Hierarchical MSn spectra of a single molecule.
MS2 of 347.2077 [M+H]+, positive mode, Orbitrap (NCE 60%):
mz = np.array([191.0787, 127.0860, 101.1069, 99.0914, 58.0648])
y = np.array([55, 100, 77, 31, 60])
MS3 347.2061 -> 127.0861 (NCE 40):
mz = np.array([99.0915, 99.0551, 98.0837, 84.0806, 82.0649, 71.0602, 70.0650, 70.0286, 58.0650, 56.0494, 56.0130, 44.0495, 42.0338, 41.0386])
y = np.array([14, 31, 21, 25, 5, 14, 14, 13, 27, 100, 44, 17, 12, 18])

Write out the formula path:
C18H27N4O3+ -(C12H16N2O2)-> C6H11N2O+
Molecular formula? C18H26N4O3
Structural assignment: CC(=O)Nc1cccc(NC(=O)N2CCCN(C(=O)C(C)C)CC2)c1
